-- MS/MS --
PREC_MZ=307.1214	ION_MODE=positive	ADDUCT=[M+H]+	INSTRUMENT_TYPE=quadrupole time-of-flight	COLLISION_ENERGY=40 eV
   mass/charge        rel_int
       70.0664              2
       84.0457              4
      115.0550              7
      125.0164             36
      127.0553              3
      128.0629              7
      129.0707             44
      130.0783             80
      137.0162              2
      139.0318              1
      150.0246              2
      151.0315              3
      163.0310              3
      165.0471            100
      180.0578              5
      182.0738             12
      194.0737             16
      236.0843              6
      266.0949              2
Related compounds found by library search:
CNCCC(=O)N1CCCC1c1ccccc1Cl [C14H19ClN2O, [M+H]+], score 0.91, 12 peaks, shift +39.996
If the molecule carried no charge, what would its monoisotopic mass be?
306.1135
Formula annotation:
C16H19ClN2O2
Peak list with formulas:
194.0737 C11H13ClN+; 182.0738 C10H13ClN+; 165.0471 C10H10Cl+; 130.0783 C10H10+; 129.0707 C10H9+; 128.0629 C10H8+; 125.0164 C7H6Cl+; 115.0550 C9H7+
Identify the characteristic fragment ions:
125.0164 = chlorobenzyl
Proposed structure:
c1ccc(Cl)c(C2CCCN2C(=O)C2CN(C(C)=O)C2)c1
